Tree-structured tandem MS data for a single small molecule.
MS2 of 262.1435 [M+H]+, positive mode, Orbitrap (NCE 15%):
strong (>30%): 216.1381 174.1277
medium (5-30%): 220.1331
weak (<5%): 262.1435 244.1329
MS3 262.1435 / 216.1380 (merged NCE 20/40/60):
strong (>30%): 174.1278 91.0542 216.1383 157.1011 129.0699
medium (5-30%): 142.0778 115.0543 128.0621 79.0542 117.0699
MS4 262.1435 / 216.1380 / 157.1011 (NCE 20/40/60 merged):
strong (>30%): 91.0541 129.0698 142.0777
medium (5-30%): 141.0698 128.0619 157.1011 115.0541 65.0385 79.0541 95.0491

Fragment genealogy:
C15H20NO3+, minus CH2O2 gives C14H18NO+, minus C2H5NO gives C12H13+
{"formula": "C15H19NO3", "smiles": "CC(=O)NC1(C(=O)O)CCC(c2ccccc2)CC1"}
